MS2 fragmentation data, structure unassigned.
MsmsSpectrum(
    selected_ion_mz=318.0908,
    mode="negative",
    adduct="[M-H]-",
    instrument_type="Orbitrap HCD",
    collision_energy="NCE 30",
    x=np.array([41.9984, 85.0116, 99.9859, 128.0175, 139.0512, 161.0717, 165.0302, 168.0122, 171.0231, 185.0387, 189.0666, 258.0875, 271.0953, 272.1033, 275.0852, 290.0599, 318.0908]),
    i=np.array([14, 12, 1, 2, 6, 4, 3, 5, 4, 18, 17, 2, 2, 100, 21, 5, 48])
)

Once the [M-H]- adduct is accounted for, M = 318.0908 + 1.0073 = 319.0981 Da.
Mass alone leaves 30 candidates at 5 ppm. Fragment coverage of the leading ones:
C9H18N7O2PS +0.1 ppm, 98%
C10H18ClN7OS -0.4 ppm, 98%
C11H21F3NO2PS -0.6 ppm, 75%
C15H17N3O3S -3.1 ppm, 100%
C7H19ClFN7O2S -4.0 ppm, 84%
Coverage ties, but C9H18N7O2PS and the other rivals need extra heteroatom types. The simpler C15H17N3O3S is right (-3.1 ppm; RDBE 9).
Fragment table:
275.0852 C14H15N2O2S-, loss of isocyanic acid (CHNO)
272.1033 C14H14N3O3-, loss of CH2S
189.0666 C10H9N2O2-, loss of C5H7NOS
185.0387 C7H9N2O2S-, loss of C8H7NO
41.9984 CNO-, loss of C14H16N2O2S; cyanate
Observed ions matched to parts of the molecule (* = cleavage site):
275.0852 *N(CC(=O)NCc1ccccc1)C(=O)C1(*)CCSC1
185.0387 *CN1C(=O)NC2(CCSC2)C1=O
Best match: O=C(CN1C(=O)NC2(CCSC2)C1=O)NCc1ccccc1 [C15H17N3O3S]
